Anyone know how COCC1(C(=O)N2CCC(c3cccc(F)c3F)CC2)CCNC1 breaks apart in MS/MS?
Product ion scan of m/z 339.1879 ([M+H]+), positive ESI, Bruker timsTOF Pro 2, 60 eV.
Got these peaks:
LARGE [30-100%]	110.060 [C6H8NO+] / 83.049 [C5H7O+] / 82.065 [C5H8N+] / 80.050 [C5H6N+] / 127.036 [C7H5F2+] / 198.109 [C11H14F2N+]
MEDIUM [5-30%]	67.042 [C4H5N+] / 92.050 [C6H6N+] / 153.051 [C9H7F2+] / 113.060 [C6H9O2+] / 112.076 [C6H10NO+] / 81.034 [C5H5O+] / 93.057 [C6H7N+] / 167.067 [C10H9F2+] / 139.035 [C8H5F2+]
